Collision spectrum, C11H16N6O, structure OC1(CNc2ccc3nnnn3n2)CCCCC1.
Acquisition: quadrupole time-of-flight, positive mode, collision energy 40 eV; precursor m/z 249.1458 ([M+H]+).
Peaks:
137.0580(1.00)
95.0861(0.68)
149.0575(0.41)
79.0297(0.39)
93.0706(0.31)
67.0548(0.27)
77.0388(0.21)
91.0550(0.20)
CCS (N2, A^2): 161.4
